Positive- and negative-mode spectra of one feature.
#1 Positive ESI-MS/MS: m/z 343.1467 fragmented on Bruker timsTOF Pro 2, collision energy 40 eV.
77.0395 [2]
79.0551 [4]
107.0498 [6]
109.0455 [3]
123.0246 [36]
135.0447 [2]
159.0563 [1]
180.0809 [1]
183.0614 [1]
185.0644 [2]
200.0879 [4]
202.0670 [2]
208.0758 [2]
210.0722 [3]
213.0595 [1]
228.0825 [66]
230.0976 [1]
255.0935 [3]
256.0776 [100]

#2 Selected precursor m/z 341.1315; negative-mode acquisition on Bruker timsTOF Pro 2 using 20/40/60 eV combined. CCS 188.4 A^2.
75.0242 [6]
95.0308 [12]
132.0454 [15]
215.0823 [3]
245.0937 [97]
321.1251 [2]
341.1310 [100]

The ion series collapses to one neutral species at 342.1394 from 343.1467 as [M+H]+; 342.1388 from 341.1315 as [M-H]-.
{"formula": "C19H19FN2O3", "fragments": "from the [M+H]+ precursor, 256.0776 C15H11FNO2+, 228.0825 C14H11FNO+, 210.0722 C14H9FN+, 200.0879 C13H11FN+, 123.0246 C7H4FO+", "smiles": "Cc1ccc(C(=O)NC2CCOC2)cc1NC(=O)c1ccccc1F", "name": "3-(2-fluorobenzamido)-4-methyl-N-[(3R)-oxolan-3-yl]benzamide"}
